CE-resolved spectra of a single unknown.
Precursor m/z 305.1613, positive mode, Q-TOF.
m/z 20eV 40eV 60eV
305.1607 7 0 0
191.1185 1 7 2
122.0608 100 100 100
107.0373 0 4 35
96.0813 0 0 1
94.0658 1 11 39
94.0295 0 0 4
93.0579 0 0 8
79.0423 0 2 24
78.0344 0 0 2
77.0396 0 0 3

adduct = [M+H]+
formula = C15H20N4O3
smiles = CCc1[nH]ccc1C(=O)NC1COCC1Oc1cnn(C)c1
